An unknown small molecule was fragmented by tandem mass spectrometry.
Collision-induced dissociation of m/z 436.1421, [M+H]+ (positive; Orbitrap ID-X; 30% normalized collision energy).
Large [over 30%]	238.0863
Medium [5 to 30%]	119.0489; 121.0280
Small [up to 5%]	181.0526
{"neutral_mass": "435.1350", "formula": "C24H22ClN3O3", "rdbe": "15", "groups": "amide; benzene ring; aryl chloride", "smiles": "Cc1ccc(C(=O)Nc2ccc(C(=O)NCCNC(=O)c3ccccc3Cl)cc2)cc1"}
